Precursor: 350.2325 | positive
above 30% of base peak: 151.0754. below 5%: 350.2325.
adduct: [M+H]+
candidate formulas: C20H31NO4 (-0.2 ppm), C18H33F2NOS (+0.4 ppm), C14H32N5O3P (+2.7 ppm), C21H27N5 (-4.1 ppm); 10 CHNOPSFCl formulas within 5 ppm
formula: C20H31NO4
precursor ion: C20H32NO4+
fragments: 151.0754 C9H11O2+
smiles: COc1ccc(OC)c(CN(CCO)C(=O)CC2CCCCCC2)c1
instrument: Orbitrap ID-X
collision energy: NCE 15%
